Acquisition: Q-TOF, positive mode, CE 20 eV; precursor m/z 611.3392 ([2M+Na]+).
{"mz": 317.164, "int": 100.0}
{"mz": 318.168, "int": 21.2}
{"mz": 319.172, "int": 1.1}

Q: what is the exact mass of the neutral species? 294.1744. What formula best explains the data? C16H23FN2O2. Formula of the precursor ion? C32H46F2N4NaO4+. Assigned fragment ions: 317.164 C16H23FN2NaO2+.
